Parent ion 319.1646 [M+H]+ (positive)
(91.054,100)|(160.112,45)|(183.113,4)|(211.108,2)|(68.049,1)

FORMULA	C17H22N2O4
FRAGMENTS	183.113 C9H15N2O2+, 160.112 C11H14N+, 91.054 C7H7+
DIAGNOSTIC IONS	91.054 = benzyl/tropylium
GROUPS	amide, carbamate, benzene ring, morpholine, pyrrolidine
SMILES	O=C(C1CCCN1C(=O)OCc1ccccc1)N1CCOCC1
INSTRUMENT	Orbitrap ID-X
COLLISION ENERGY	NCE 30%
